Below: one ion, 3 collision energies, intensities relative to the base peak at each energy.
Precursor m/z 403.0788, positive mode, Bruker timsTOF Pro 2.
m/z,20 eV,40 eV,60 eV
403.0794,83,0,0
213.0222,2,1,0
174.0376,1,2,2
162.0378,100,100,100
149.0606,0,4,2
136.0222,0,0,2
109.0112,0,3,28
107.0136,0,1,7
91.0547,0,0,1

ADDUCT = [M+H]+
FRAGMENTS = 162.0378 C9H8NS+
FORMULA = C19H18N2O4S2
SMILES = O=S(=O)(c1ccc2c(c1)OCCCO2)N1CC(c2nc3ccccc3s2)C1
NAME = 2-[1-(3,4-dihydro-2H-1,5-benzodioxepine-7-sulfonyl)azetidin-3-yl]-1,3-benzothiazole
